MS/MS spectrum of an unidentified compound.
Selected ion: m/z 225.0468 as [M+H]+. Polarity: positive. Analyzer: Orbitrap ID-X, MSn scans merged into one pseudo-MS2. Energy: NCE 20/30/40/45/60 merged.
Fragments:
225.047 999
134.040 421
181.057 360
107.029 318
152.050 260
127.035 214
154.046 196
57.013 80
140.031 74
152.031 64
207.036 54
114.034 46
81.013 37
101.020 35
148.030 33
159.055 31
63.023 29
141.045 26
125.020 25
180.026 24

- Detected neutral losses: H2O (water) to 207.036, CO2 (carbon dioxide) to 181.057
- Elemental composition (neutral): C10H6F2N2O2
- Canonical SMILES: O=C(O)c1cn[nH]c1-c1c(F)cccc1F
